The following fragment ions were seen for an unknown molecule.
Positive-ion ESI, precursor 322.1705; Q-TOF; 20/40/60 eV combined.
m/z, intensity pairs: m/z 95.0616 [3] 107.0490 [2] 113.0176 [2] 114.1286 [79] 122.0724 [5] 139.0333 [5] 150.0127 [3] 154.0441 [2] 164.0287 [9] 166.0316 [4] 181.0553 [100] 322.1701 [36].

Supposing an [M+H]+ ion, M works out to 322.1705 - 1.0073 = 321.1632 Da.
formula_candidates=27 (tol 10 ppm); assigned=C15H23N5OS; error=+2.8 ppm; rdbe=7
Explained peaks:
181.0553 C7H9N4S+, loss of C8H15NO
164.0287 C7H6N3S+, loss of C8H18N2O
150.0127 C6H4N3S+, loss of C9H20N2O
114.1286 C7H16N+, loss of C8H8N4OS
Annotation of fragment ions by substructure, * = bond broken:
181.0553 *Nc1nc(-c2cnn(C)c2)cs1
164.0287 *c1nc(-c2cnn(C)c2)cs1
150.0127 *c1nc(-c2cnn(*)c2)cs1
114.1286 *C(CC(C)(C)C)NC
The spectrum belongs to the C15H23N5OS compound CNC(CC(C)(C)C)C(=O)Nc1nc(-c2cnn(C)c2)cs1.
